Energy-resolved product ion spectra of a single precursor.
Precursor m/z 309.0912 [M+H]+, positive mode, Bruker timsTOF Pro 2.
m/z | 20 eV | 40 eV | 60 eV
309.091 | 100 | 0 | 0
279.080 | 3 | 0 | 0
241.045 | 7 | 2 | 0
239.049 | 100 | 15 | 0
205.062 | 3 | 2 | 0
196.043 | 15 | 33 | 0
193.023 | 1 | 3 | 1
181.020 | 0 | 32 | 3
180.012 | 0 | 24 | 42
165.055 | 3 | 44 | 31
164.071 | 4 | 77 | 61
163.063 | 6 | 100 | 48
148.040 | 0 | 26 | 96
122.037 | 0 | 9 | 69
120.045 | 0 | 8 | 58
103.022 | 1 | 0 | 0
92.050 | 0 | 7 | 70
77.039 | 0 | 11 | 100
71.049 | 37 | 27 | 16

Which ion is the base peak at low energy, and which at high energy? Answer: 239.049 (C10H11N2O3S+) and 77.039 (C6H5+), respectively.
{"fragments": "239.049 C10H11N2O3S+; 122.037 C7H6O2+; 77.039 C6H5+; 71.049 C4H7O+", "formula": "C14H16N2O4S", "smiles": "COc1ccc(-c2nnc(SC3CCOC3)o2)cc1OC"}
